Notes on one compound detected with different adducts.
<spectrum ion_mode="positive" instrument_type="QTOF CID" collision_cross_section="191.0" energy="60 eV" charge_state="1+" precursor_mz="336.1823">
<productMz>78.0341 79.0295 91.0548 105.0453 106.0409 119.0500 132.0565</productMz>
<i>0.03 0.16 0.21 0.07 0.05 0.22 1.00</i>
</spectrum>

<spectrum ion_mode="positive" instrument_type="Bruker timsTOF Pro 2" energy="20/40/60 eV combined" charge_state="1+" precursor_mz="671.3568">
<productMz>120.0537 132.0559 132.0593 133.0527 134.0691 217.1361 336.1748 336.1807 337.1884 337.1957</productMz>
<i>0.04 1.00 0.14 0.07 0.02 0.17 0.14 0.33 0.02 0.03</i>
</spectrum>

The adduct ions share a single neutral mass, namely 335.1750 from 336.1823 as [M+H]+; 335.1748 from 671.3568 as [2M+H]+.
1. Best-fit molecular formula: C19H21N5O
2. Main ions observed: from the [2M+H]+ precursor, 336.1807 C19H22N5O+, 132.0559 C7H6N3+, 120.0537 C6H6N3+
3. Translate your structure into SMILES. Cc1ccc(C(=O)N2CCN(Cc3cnc4cnccn34)CC2)cc1
